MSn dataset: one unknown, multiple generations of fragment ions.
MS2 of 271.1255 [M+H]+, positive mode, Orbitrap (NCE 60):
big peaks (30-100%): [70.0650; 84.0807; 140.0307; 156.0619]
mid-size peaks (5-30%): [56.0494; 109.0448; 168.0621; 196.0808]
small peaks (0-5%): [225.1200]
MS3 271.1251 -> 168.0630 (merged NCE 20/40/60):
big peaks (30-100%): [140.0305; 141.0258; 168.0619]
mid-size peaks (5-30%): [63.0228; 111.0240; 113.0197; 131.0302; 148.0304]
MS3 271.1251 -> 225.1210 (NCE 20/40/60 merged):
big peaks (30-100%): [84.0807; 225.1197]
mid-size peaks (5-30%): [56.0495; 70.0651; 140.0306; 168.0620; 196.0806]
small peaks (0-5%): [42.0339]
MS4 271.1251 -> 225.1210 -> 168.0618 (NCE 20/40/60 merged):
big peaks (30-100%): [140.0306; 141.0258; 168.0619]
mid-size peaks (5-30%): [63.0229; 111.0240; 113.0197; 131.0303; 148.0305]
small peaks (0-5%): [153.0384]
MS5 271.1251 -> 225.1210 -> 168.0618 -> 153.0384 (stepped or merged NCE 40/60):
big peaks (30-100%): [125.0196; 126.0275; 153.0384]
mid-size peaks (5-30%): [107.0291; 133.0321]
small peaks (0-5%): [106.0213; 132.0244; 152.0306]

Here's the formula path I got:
C13H17F2N2O2+ -(C4H9NO2)-> C9H8F2N+
C13H17F2N2O2+ -(CH2O2)-> C12H15F2N2+ -(C3H7N)-> C9H8F2N+ -(CH3)-> C8H5F2N+
1. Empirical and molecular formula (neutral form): C13H16F2N2O2
2. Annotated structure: CC(C(=O)O)N1CCN(c2cc(F)ccc2F)CC1
